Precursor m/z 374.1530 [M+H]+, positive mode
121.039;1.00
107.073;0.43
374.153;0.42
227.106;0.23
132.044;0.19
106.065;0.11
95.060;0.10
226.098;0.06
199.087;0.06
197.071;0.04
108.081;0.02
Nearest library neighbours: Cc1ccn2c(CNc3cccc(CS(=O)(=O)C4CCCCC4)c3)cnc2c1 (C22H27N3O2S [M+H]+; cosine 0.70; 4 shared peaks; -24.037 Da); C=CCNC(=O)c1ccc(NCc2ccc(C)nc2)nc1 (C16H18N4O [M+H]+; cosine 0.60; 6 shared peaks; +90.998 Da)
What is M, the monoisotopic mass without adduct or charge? 373.1460
Composition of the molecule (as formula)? C19H23N3O3S
What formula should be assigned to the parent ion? C19H24N3O3S+
Putative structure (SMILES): O=C(Nc1cccnc1)Nc1cccc(CS(=O)(=O)C2CCCCC2)c1
Which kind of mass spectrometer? Orbitrap ID-X
Which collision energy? stepped or merged NCE 20/45/60
